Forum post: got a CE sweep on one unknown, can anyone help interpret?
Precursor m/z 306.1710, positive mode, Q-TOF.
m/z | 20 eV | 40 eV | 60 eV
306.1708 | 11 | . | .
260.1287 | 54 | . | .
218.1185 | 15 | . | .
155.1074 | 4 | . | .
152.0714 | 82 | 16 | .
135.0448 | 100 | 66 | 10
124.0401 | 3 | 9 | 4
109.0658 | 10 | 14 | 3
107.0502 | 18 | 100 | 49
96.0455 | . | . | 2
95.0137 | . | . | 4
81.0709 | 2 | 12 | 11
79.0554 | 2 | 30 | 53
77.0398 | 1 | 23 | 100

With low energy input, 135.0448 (C8H7O2+) is the prominent product ion; with high energy input, 77.0398 (C6H5+) is.
Precursor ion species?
[M+H]+
Product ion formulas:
260.1287 C15H18NO3+; 218.1185 C13H16NO2+; 152.0714 C8H10NO2+; 135.0448 C8H7O2+; 109.0658 C7H9O+; 107.0502 C7H7O+; 81.0709 C6H9+; 79.0554 C6H7+
Empirical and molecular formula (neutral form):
C17H23NO4
Predicted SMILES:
CCOC(=O)CC1(NC(=O)c2ccoc2C2CC2)CCCC1
What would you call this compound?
ethyl 2-[1-(2-cyclopropylfuran-3-amido)cyclopentyl]acetate
